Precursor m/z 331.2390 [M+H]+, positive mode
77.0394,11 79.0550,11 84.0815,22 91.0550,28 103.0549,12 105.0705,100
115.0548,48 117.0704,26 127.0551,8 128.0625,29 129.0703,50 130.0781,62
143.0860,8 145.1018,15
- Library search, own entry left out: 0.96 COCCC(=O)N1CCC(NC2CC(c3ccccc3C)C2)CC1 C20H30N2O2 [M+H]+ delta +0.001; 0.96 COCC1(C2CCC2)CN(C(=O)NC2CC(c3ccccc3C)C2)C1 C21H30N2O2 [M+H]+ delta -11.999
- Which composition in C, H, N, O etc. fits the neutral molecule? C20H30N2O2
- Major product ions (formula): 130.0781 C10H10+; 129.0703 C10H9+; 105.0705 C8H9+
- What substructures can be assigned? amide, methoxy, secondary amine, benzene ring, piperidine
- Report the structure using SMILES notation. COCCC(=O)N1CCC(NC2CC(c3cccc(C)c3)C2)CC1
- MS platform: Bruker timsTOF Pro 2
- Energy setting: 60 eV
- Collision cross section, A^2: 181.2
